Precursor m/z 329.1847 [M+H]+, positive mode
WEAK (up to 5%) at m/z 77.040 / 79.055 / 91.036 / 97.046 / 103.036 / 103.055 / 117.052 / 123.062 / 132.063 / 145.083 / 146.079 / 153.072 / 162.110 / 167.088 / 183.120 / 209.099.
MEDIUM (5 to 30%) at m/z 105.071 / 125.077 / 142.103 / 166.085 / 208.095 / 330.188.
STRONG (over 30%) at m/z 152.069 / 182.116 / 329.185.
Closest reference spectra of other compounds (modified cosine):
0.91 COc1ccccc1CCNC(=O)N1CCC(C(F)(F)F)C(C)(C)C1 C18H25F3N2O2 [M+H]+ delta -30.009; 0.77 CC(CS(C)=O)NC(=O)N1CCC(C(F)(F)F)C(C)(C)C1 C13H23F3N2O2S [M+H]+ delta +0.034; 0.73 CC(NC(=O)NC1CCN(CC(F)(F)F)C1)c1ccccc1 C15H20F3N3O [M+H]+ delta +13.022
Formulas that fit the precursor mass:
C15H28F3O2P (-1.5 ppm), C17H23F3N2O (+3.6 ppm), C18H29ClO3 (-9.4 ppm); 35 CHNOPSFCl formulas within 10 ppm
Molecular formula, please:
C17H23F3N2O
Ion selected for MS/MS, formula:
C17H24F3N2O+
MS2 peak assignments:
208.095 C9H13F3NO+, 182.116 C8H15F3N+, 166.085 C7H11F3N+, 152.069 C6H9F3N+, 142.103 C8H13FN+
Top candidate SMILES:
CC1(C)CN(C(=O)NCCc2ccccc2)CCC1C(F)(F)F
MS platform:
Bruker timsTOF Pro 2
Collision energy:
stepped 20/40/60 eV
Collision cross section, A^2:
170.6
